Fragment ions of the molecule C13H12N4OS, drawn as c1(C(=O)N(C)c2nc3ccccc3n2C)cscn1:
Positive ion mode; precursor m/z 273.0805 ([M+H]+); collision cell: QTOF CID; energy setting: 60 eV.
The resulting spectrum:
Tall: m/z 83.9913	98.0070	111.9860	125.0176
Medium: m/z 70.9961	84.9986	119.0611	131.0613	146.0726	147.0799	160.0881	162.1041
Short: m/z 81.0456	82.9834	92.0384	92.0503	118.0538	129.0454	132.0686	133.0764
